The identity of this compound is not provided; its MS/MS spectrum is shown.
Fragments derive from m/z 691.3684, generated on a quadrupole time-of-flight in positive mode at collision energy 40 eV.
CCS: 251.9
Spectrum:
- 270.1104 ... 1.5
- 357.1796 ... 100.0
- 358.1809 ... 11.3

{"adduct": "[2M+Na]+", "formula": "C18H26N2O4", "smiles": "N(C)(C)C(=O)CC1(O)CCCN(Cc2ccc3c(c2)OCCO3)C1", "name": "2-{1-[(2,3-dihydro-1,4-benzodioxin-6-yl)methyl]-3-hydroxypiperidin-3-yl}-N,N-dimethylacetamide"}
